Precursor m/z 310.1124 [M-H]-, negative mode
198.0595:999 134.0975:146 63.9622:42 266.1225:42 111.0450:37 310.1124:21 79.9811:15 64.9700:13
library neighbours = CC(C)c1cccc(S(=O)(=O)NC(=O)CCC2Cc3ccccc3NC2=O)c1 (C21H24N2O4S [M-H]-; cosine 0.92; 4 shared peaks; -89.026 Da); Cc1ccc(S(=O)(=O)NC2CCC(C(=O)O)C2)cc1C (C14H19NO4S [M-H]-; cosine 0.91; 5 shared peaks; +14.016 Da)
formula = C15H21NO4S
smiles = CC(C)c1ccc(S(=O)(=O)NC2CCC(C(=O)O)C2)cc1
instrument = Orbitrap ID-X
collision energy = NCE 45%
